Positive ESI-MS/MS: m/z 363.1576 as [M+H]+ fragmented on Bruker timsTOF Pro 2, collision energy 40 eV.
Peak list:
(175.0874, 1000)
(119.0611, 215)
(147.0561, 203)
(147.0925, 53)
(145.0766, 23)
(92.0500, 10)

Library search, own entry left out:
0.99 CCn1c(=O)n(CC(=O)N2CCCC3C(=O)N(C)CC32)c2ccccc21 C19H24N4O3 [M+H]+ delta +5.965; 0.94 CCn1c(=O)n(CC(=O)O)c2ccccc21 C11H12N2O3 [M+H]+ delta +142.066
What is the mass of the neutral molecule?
362.1491
Which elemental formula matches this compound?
C19H18N6O2
Q: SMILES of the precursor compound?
CCn1c(=O)n(CC(=O)Nc2cccc(-n3ccnn3)c2)c2ccccc21
Putative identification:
2-(3-ethyl-2-oxo-2,3-dihydro-1H-1,3-benzodiazol-1-yl)-N-[3-(1H-1,2,3-triazol-1-yl)phenyl]acetamide
